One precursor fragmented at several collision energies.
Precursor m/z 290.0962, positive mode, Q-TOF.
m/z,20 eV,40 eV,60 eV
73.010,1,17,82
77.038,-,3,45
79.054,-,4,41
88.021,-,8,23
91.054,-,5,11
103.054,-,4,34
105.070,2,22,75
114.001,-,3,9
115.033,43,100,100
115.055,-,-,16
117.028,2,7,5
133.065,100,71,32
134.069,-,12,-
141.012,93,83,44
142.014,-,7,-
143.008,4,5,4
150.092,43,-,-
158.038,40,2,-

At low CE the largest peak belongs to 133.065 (C9H9O+); by high CE, 115.033 (C4H7N2S+) is largest.
ADDUCT: [M+H]+
FORMULA: C14H15N3O2S
NAME: 1-[(1S,2R)-2-hydroxy-2,3-dihydro-1H-inden-1-yl]-3-(5-methyl-1,3-thiazol-2-yl)urea
SMILES: Cc1cnc(NC(=O)NC2c3ccccc3CC2O)s1
